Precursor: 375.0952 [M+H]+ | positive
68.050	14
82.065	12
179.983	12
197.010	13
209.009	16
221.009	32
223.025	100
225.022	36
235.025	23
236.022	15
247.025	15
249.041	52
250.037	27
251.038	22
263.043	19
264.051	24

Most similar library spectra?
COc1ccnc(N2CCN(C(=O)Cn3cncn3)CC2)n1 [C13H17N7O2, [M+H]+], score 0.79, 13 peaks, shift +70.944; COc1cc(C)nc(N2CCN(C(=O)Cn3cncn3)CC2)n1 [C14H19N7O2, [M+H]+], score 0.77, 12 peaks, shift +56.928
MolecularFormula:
C14H14ClF3N6O
What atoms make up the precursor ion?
C14H15ClF3N6O+
Fragmentation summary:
249.041 C10H9ClF3N2+; 223.025 C8H7ClF3N2+; 221.009 C8H5ClF3N2+
What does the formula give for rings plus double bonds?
9
Best-matching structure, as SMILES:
O=C(Cn1ccnn1)N1CCN(c2ncc(C(F)(F)F)cc2Cl)CC1
Which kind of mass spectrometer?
Bruker timsTOF Pro 2
Energy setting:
40 eV
CCS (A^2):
176.2
